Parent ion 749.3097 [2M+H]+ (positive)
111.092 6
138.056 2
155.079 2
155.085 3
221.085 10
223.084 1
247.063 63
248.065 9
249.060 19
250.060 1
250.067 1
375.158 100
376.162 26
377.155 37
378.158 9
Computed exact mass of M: 374.1510
Which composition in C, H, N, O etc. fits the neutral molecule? C19H23ClN4O2
Identify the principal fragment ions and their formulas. 375.158 C19H24ClN4O2+, 247.063 C13H12ClN2O+, 111.092 C6H11N2+
Name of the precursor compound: rac-N-[(1R,3S)-3-carbamoylcyclopentyl]-1-[(4-chlorophenyl)methyl]-3,5-dimethyl-1H-pyrazole-4-carboxamide
Molecular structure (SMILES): Cc1nn(Cc2ccc(Cl)cc2)c(C)c1C(=O)NC1CCC(C(N)=O)C1
Instrument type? Bruker timsTOF Pro 2
Collision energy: 40 eV
CCS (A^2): 270.2
